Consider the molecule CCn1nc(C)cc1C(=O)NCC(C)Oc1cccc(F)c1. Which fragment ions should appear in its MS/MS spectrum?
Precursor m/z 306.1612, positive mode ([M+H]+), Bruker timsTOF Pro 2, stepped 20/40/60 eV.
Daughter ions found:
strong (>30%): 109.0403 306.1622
medium (5-30%): 123.0922 137.0714 166.0981 194.1293
weak (<5%): 83.0611 109.0767 111.0921 137.1080 138.0681 138.1150
